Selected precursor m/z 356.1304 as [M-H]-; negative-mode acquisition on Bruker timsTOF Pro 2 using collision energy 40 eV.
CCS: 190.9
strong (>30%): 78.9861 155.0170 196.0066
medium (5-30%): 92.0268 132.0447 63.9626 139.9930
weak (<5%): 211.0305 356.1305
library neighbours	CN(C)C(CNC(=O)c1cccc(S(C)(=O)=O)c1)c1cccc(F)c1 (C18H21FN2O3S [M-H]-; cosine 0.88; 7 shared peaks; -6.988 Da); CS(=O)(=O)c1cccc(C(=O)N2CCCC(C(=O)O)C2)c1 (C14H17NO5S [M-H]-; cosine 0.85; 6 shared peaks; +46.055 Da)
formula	C20H23NO3S
fragments	196.0066 C8H6NO3S-; 155.0170 C7H7O2S-; 132.0447 C8H6NO-; 78.9861 CH3O2S-; 63.9626 O2S-
smiles	CS(=O)(=O)c1cccc(C(=O)NCC2(c3ccccc3)CCCC2)c1
name	3-methanesulfonyl-N-[(1-phenylcyclopentyl)methyl]benzamide
